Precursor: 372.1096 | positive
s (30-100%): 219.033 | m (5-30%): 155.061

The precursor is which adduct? [M+H]+
Computed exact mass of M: 371.1012
Chemical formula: C17H17ClF3N3O
From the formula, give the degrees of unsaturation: 9
Structural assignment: c1cccc(Cl)c1-n1cc(C)c(C(=O)N2CCCC(C(F)(F)F)C2)n1
Instrument: Bruker timsTOF Pro 2
Collision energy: 40 eV
CCS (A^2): 177.8
